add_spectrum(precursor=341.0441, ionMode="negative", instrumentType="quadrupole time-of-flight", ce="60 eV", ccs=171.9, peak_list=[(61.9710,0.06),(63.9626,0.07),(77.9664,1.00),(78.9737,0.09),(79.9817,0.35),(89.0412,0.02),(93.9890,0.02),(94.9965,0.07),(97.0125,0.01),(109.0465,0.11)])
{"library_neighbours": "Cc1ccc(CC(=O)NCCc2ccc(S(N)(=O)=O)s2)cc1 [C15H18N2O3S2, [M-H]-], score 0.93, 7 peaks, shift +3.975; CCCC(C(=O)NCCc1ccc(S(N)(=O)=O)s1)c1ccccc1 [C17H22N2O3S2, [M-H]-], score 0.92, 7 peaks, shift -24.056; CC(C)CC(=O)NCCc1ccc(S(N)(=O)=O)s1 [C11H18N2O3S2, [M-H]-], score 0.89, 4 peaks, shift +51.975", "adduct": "[M-H]-", "neutral_mass": "342.0508", "formula": "C14H15FN2O3S2", "precursor_ion": "C14H14FN2O3S2-", "smiles": "NS(=O)(=O)c1ccc(CCNC(=O)Cc2cccc(F)c2)s1", "name": "2-(3-fluorophenyl)-N-[2-(5-sulfamoylthiophen-2-yl)ethyl]acetamide"}
